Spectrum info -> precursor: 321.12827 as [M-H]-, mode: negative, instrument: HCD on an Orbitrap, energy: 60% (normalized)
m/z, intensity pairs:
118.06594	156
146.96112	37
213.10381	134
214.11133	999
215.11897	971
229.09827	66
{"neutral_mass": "322.1351", "precursor_ion": "C16H21N2O3S-", "fragments": "215.11897 C13H15N2O-, 214.11133 C13H14N2O-, 213.10381 C13H13N2O-, 118.06594 C8H8N-", "formula": "C16H22N2O3S", "rdbe": "7", "smiles": "CC(C)S(=O)(=O)Nc1ccc2c(c1)CN(C(=O)C1CC1)CC2"}
